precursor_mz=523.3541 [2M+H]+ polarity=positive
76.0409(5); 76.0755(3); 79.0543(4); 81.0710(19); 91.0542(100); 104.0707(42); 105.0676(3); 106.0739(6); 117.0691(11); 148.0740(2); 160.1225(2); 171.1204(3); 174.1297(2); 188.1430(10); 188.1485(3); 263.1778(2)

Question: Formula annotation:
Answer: C16H23NO2
Question: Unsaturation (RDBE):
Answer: 6
Question: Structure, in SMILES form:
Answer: CCOCC(=O)NC1CCC(Cc2ccccc2)C1
Question: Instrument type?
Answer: Bruker timsTOF Pro 2
Question: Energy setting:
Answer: 60 eV
Question: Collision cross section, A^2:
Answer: 241.9
